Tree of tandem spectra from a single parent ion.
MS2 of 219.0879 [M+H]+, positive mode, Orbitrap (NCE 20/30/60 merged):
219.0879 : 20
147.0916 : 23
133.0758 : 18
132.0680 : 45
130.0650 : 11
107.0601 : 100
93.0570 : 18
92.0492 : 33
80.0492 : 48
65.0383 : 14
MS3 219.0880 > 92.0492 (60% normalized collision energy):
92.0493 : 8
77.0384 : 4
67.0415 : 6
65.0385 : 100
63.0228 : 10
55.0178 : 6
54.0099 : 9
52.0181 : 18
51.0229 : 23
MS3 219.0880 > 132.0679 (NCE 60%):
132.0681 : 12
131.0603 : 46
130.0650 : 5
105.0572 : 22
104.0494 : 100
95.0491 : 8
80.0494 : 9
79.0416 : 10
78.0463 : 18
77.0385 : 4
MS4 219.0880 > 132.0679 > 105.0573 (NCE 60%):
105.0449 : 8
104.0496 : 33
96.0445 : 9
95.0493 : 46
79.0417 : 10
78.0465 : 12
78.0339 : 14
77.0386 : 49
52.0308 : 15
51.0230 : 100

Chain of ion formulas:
C10H11N4O2+ -(C4H5N3O2)-> C6H6N+
What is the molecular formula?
C10H10N4O2
Proposed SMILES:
Cc1c(C(=O)O)nnn1Cc1ccncc1
